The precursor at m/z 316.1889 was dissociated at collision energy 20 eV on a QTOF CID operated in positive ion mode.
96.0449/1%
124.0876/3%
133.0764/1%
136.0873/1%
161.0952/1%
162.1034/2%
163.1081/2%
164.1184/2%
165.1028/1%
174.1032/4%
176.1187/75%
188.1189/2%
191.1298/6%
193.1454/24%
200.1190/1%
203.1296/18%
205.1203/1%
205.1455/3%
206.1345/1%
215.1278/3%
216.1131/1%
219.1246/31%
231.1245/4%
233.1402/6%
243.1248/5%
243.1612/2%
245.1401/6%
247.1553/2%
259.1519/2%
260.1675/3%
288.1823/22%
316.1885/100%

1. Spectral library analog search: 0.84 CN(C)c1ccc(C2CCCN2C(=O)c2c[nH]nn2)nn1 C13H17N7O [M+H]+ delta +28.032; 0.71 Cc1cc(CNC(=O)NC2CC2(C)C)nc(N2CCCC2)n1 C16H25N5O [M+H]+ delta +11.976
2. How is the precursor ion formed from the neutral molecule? [M+H]+
3. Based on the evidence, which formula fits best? C15H21N7O
4. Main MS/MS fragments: 219.1246 C11H15N4O+; 203.1296 C11H15N4+; 193.1454 C10H17N4+; 191.1298 C10H15N4+; 176.1187 C10H14N3+; 174.1032 C10H12N3+; 124.0876 C6H10N3+
5. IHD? 9
6. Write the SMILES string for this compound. CCn1nncc1C(=O)N1CCCC1c1ccc(N(C)C)nn1
